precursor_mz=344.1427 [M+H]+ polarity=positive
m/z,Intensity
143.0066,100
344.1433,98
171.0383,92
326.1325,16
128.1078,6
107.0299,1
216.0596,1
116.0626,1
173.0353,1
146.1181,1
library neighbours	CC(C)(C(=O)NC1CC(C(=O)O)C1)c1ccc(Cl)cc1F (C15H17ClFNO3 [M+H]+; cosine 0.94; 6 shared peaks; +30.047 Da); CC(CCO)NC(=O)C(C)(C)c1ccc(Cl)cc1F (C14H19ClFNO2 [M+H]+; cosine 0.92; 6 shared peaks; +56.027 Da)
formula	C17H23ClFNO3
fragments	326.1325 C17H22ClFNO2+; 171.0383 C9H9ClF+; 128.1078 C7H14NO+
rdbe	6
name	2-(4-chloro-2-fluorophenyl)-N-{[3-(2-hydroxyethyl)oxolan-3-yl]methyl}-2-methylpropanamide
smiles	CC(C)(C(=O)NCC1(CCO)CCOC1)c1ccc(Cl)cc1F
instrument	Bruker timsTOF Pro 2
collision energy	20/40/60 eV combined
ccs	173.6
